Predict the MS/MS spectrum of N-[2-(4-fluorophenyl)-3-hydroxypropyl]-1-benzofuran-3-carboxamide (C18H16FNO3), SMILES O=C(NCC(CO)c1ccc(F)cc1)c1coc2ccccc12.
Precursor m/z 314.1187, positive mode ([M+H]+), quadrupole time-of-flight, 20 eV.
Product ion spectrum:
145.0294 (100), 296.1084 (53), 135.0612 (28), 314.1192 (11), 109.0455 (10), 152.0880 (9)
Ion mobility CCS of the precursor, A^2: 171.3
